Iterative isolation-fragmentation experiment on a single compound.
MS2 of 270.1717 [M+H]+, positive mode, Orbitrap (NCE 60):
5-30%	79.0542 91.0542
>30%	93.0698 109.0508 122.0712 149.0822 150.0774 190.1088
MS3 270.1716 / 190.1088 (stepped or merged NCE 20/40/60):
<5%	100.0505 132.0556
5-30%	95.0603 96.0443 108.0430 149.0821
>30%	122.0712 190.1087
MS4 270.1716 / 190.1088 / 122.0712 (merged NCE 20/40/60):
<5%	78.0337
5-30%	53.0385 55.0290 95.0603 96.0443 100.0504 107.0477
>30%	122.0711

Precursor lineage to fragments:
C15H20N5+, minus C6H8 gives C9H12N5+
FORMULA: C15H19N5
SMILES: Cc1nc(NCC2CC3C=CC2CC3)cc2nncn12
